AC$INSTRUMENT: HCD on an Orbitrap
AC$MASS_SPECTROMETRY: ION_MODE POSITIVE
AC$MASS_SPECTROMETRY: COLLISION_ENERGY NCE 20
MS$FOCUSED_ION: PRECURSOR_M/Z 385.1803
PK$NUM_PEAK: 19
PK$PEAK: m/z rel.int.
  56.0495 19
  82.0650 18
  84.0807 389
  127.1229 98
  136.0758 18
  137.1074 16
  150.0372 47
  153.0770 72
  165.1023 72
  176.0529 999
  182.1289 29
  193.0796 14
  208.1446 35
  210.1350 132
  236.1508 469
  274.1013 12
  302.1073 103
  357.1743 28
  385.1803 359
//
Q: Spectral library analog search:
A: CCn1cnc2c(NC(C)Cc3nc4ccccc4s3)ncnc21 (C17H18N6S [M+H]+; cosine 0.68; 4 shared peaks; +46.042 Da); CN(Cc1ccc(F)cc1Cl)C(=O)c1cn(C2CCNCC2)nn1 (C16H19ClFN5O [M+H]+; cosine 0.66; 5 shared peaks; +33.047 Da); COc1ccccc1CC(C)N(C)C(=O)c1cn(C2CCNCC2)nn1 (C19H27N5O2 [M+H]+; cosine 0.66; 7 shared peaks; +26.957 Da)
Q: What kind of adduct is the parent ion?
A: [M+H]+
Q: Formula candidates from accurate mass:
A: C19H24N6OS (-0.5 ppm), C11H26ClFN10S (-1.3 ppm), C16H22F2N6O3 (+2.3 ppm), C16H25FN6O2S (-3.5 ppm); 48 CHNOPSFCl formulas within 5 ppm
Q: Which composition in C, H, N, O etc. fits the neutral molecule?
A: C19H24N6OS
Q: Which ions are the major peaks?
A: 302.1073 C14H16N5OS+; 236.1508 C11H18N5O+; 210.1350 C9H16N5O+; 176.0529 C10H10NS+; 84.0807 C5H10N+
Q: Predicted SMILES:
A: Cc1c(C(=O)NC(C)Cc2nc3ccccc3s2)nnn1C1CCNCC1
